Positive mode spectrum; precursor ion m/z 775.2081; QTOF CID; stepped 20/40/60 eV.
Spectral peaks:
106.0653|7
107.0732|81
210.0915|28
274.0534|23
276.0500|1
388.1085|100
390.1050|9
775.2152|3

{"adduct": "[2M+H]+", "neutral_mass": "387.1001", "formula": "C17H17N5O4S", "smiles": "Cc1ccc(NS(=O)(=O)c2ccc(C(=O)NCc3n[nH]c(=O)[nH]3)cc2)cc1"}
